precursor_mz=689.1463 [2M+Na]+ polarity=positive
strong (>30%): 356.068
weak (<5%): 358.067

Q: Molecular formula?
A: C15H15N3O4S
Q: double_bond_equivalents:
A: 10
Q: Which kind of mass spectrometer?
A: Bruker timsTOF Pro 2
Q: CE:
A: 20 eV
Q: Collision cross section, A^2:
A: 237.0
